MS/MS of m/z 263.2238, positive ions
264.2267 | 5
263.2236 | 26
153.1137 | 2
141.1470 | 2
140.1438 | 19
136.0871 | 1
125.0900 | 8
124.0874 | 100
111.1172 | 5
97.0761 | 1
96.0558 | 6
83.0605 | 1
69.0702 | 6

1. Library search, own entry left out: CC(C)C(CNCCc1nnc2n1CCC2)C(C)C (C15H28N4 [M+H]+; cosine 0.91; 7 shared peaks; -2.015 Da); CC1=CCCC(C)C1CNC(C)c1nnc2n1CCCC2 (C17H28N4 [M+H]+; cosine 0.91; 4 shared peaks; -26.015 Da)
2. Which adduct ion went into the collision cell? [M+H]+
3. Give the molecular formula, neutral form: C15H26N4
4. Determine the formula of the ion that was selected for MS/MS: C15H27N4+
5. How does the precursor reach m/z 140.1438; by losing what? C6H9N3
6. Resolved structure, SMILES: CC1CC(C)(C)CC1NCCc1nnc2n1CCC2
7. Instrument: Bruker timsTOF Pro 2
8. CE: stepped 20/40/60 eV
9. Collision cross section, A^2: 169.2
